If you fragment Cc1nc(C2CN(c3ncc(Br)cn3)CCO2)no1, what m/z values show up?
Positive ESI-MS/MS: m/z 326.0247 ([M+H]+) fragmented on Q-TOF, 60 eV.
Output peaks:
Dominant: m/z 185.9670,156.9402,107.0485
Intermediate: m/z 158.9559,157.9479,197.9673,119.0487,223.9826
